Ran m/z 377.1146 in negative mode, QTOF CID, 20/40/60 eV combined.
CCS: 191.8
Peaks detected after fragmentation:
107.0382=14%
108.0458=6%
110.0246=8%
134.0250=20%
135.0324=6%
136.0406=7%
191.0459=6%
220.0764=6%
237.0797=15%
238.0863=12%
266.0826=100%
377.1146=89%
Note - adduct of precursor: [M-H]-
MolecularFormula: C21H18N2O5
Please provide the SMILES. O=C(NC(Cc1ccccc1)C(=O)Nc1ccc2c(c1)OCO2)c1ccco1
Compound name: N-(1,3-dioxaindan-5-yl)-2-[(furan-2-yl)formamido]-3-phenylpropanamide
